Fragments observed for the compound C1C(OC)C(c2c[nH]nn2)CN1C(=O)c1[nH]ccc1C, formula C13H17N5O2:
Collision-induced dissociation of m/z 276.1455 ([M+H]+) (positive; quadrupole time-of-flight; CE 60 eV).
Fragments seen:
137.084(8)
112.076(6) = C6H10NO+
109.064(4)
108.070(4)
108.045(33) = C6H6NO+
107.060(7) = C6H7N2+
97.054(6)
92.049(12) = C6H6N+
83.059(3)
82.066(15) = C5H8N+
82.051(3) = C4H6N2+
82.030(9) = C4H4NO+
81.058(6) = C5H7N+
80.050(100) = C5H6N+
69.058(7) = C4H7N+
68.050(14) = C4H6N+
67.042(3) = C4H5N+
65.039(8) = C5H5+
CCS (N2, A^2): 161.0
